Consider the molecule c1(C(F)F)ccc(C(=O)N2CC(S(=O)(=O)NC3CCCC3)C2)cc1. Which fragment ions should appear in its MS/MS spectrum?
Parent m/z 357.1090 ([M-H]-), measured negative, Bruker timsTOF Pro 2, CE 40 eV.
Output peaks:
ProductMz,RA,Ion
64.9703,4,HO2S-
107.0304,32,C7H4F-
110.0970,7,
127.0369,100,C7H5F2-
148.0442,38,C5H10NO2S-
168.0460,6,C11H6NO-
170.0428,6,C8H6F2NO-
188.0518,17,C11H7FNO-
189.0597,4,
209.0661,8,
210.0720,7,
293.1467,16,
CCS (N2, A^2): 187.1
